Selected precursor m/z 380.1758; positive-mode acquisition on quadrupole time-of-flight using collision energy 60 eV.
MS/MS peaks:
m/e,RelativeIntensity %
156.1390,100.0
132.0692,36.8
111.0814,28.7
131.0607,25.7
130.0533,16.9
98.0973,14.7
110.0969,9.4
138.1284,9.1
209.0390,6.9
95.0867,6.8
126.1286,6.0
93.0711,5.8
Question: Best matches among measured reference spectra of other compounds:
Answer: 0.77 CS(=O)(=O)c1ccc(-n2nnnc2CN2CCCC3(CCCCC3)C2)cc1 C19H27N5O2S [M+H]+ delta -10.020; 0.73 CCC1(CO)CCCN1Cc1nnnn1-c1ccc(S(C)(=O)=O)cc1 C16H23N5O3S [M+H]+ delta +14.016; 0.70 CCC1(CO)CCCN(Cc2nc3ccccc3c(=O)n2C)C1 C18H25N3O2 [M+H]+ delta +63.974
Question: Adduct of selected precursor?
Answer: [M+H]+
Question: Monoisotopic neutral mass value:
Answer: 379.1678
Question: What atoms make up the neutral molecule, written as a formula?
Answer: C17H25N5O3S
Question: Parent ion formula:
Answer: C17H26N5O3S+
Question: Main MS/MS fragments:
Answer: 156.1390 C9H18NO+; 111.0814 C7H11O+; 98.0973 C6H12N+
Question: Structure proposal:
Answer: CCC1(CO)CCCN(Cc2nnnn2-c2ccc(S(C)(=O)=O)cc2)C1
